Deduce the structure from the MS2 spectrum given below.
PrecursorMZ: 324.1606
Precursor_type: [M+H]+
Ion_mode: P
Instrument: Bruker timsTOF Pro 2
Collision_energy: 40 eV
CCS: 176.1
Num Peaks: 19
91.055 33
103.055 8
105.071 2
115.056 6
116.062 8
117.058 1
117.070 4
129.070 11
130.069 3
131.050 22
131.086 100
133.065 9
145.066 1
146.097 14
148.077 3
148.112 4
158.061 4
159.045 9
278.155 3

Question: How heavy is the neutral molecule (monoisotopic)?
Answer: 323.1521
Question: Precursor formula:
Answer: C20H22NO3+
Question: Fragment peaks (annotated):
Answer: 131.086 C10H11+, 131.050 C9H7O+, 91.055 C7H7+
Question: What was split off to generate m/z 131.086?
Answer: C10H11NO3
Question: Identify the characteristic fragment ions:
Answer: 91.055 = benzyl/tropylium
Question: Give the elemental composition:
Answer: C20H21NO3
Question: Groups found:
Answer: carboxylic acid, amide, benzene ring
Question: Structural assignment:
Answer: c1(CCC(=O)N2Cc3ccccc3C2CC)ccccc1C(=O)O
